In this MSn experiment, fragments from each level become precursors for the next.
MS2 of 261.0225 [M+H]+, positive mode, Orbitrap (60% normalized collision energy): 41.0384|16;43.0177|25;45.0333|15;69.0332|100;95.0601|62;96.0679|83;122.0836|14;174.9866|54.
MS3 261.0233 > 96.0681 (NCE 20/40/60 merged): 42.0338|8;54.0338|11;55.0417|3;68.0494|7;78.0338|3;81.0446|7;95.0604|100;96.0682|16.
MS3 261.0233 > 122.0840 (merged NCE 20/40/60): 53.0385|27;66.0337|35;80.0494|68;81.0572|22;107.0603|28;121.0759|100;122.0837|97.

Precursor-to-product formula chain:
C9H14BrN2O2+ -(C4H6BrO2)-> C5H8N2+
C9H14BrN2O2+ -(C2H4BrO2)-> C7H10N2+
formula	C9H13BrN2O2
smiles	Cc1nn(C(C)CC(=O)O)c(C)c1Br
